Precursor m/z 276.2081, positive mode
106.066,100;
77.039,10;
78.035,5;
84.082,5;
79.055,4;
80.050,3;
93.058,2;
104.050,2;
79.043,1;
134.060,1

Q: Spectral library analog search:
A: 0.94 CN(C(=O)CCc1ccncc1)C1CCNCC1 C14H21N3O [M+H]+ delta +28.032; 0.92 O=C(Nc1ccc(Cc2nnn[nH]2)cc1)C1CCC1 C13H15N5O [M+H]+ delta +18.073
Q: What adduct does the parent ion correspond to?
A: [M+H]+
Q: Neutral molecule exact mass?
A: 275.1998
Q: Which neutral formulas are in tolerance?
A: C14H30NO2P (-2.2 ppm), C16H25N3O (+3.9 ppm), C9H22FN9 (+9.5 ppm); 6 CHNOPSFCl formulas within 10 ppm
Q: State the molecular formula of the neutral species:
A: C16H25N3O
Q: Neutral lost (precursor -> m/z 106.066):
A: C9H18N2O
Q: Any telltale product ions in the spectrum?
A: 84.082 = tetrahydropyridinium (piperidine type)
Q: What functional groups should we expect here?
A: amide; secondary amine; pyridine; piperidine
Q: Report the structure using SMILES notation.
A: CCCN(C(=O)CCc1ccncc1)C1CCNCC1
Q: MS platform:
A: Bruker timsTOF Pro 2
Q: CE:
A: 60 eV
Q: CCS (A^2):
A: 166.7
